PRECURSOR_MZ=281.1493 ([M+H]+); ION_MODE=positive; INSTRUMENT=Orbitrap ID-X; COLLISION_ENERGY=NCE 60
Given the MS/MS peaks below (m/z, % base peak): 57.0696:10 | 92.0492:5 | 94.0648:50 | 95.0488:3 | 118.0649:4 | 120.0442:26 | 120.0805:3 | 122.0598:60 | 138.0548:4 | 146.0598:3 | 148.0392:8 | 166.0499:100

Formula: C14H20N2O4
Smiles: CC(C)(C)OC(=O)Nc1ccc(C(N)CC(=O)O)cc1
